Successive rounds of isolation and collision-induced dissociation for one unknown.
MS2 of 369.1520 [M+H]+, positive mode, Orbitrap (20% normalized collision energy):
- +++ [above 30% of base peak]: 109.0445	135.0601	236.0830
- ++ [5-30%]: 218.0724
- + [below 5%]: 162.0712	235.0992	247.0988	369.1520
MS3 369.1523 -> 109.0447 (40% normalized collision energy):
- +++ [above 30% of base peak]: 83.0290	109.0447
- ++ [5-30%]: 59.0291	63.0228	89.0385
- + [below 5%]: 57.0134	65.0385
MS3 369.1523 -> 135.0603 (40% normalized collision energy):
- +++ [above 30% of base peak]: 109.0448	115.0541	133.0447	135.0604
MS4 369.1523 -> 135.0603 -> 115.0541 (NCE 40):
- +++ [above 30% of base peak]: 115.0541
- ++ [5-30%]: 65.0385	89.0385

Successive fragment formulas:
C20H19F2N4O+ -(C13H13FN4O)-> C7H6F+
C20H19F2N4O+ -(C11H11FN4O)-> C9H8F+ -(FH)-> C9H7+
Formula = C20H18F2N4O
Smiles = Cc1c(C(=O)NC2CC2c2cccc(F)c2)nnn1Cc1ccc(F)cc1
